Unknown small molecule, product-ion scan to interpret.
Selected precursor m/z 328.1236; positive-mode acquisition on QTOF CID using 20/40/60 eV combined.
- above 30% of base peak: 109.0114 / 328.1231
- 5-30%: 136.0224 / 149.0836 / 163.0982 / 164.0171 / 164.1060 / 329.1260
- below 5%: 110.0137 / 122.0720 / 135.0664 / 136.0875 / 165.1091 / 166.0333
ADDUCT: [M+H]+
NEUTRAL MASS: 327.1154
PRECURSOR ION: C16H18N5OS+
FRAGMENTS: 164.0171 C8H6NOS+; 163.0982 C8H11N4+; 149.0836 C7H9N4+; 136.0875 C7H10N3+; 136.0224 C7H6NS+
FORMULA: C16H17N5OS
RDBE: 11
GROUPS: tertiary amine; thiophene
SMILES: c1csc(-c2nc(CN3CCn4c(nnc4C4CC4)C3)co2)c1
NAME: 4-({3-cyclopropyl-5H,6H,7H,8H-[1,2,4]triazolo[4,3-a]pyrazin-7-yl}methyl)-2-(thiophen-2-yl)-1,3-oxazole
